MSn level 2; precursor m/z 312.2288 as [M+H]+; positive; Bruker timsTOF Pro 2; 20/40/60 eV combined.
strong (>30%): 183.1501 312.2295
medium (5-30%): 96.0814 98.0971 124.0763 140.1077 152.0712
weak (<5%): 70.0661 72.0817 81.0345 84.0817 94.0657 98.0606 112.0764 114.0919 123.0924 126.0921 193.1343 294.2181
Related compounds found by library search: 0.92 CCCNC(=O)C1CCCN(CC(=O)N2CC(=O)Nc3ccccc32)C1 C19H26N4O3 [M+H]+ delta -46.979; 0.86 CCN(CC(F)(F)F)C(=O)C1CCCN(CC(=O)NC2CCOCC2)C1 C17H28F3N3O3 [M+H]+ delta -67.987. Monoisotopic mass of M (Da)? 311.2209. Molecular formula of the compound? C16H29N3O3. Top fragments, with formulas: 183.1501 C10H19N2O+; 140.1077 C8H14NO+; 124.0763 C7H10NO+. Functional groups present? amide; tertiary amine; piperidine. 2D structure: CCCNC(=O)C1CCCN(CC(=O)NC2CCOCC2)C1.
